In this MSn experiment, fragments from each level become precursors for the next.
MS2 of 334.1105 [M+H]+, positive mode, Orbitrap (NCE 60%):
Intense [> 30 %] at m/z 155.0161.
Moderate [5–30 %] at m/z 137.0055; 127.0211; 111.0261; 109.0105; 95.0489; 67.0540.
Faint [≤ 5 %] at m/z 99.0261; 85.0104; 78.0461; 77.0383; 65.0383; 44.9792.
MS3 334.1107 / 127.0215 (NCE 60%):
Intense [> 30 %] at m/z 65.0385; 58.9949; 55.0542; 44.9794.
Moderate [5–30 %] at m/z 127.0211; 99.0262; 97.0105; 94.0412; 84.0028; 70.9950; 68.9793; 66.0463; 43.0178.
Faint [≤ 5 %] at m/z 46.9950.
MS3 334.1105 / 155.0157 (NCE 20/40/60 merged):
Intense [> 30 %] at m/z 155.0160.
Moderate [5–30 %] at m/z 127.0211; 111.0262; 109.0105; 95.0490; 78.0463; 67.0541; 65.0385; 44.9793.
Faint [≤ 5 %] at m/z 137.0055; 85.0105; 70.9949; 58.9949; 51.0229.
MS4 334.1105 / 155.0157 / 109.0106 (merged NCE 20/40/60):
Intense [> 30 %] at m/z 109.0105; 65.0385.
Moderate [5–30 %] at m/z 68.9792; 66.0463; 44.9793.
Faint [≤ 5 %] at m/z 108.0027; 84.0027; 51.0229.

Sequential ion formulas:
C17H20NO4S+, minus C11H13NO3 gives C6H7OS+
C17H20NO4S+, minus C10H13NO2 gives C7H7O2S+, minus CH2O2 gives C6H5S+
So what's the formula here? C17H19NO4S. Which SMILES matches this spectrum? Cc1sc(C(=O)O)cc1CN(C)CC1COc2ccccc2O1.
